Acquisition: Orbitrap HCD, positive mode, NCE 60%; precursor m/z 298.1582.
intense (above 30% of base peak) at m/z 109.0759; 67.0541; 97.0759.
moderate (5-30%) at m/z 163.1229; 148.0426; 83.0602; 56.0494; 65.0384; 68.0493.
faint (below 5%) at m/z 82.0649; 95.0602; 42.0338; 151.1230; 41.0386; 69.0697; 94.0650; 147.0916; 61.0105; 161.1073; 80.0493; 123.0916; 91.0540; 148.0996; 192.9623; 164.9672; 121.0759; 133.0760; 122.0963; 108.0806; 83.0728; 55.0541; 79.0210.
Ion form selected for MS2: [M+H]+. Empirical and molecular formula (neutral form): C14H23N3O2S. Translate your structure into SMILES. Cn1cc(CN2CCS(=O)(=O)CC2)c(C2CCCC2)n1.
